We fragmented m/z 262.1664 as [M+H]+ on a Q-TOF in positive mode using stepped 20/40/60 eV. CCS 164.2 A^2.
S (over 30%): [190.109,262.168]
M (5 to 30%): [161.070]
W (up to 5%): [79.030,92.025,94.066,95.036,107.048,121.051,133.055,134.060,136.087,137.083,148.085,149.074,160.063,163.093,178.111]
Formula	C13H19N5O
Smiles	CCCc1cc(N2CC(O)(CC)C2)n2ncnc2n1
